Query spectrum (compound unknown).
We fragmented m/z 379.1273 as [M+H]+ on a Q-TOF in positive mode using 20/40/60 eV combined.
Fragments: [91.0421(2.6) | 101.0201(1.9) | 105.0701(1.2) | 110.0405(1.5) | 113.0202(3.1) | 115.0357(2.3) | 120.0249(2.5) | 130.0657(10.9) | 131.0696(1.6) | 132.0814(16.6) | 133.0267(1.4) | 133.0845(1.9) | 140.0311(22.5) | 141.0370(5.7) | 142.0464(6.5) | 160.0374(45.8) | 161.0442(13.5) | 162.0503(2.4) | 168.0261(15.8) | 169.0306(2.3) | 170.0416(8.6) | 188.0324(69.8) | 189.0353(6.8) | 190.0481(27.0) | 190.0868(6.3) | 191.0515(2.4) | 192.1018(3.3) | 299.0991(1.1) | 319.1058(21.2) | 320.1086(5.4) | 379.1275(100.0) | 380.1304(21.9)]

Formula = C19H17F3N2O3
Smiles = COC(=O)C1c2ccccc2CCN1C(=O)c1ccc(C(F)(F)F)nc1C
